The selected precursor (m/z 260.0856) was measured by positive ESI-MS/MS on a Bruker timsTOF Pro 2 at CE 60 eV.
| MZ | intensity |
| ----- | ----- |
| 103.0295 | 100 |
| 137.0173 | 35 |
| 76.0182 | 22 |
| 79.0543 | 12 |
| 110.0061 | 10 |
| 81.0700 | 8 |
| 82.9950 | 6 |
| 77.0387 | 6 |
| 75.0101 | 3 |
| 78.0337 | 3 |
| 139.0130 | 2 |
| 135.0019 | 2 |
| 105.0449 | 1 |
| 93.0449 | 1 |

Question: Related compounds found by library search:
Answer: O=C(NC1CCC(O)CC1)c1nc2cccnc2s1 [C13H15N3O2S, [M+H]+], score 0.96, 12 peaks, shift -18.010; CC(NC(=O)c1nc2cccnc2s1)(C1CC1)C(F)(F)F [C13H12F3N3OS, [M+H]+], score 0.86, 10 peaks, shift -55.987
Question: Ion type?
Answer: [M+H]+
Question: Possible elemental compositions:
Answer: C7H12F3N3O4 (+1.3 ppm), C13H13N3OS (+1.5 ppm), C11H15FNO3P (+3.7 ppm), C18H10FN (-5.4 ppm), C5H9F4N7O (-8.3 ppm); 26 CHNOPSFCl formulas within 10 ppm
Question: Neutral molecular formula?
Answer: C13H13N3OS
Question: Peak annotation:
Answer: 137.0173 C6H5N2S+, 81.0700 C6H9+, 79.0543 C6H7+
Question: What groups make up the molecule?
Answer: amide; pyridine; thiazole
Question: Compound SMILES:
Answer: O=C(NC1CC2CC2C1)c1nc2cccnc2s1
Question: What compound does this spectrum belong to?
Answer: N-{bicyclo[3.1.0]hexan-3-yl}-[1,3]thiazolo[5,4-b]pyridine-2-carboxamide
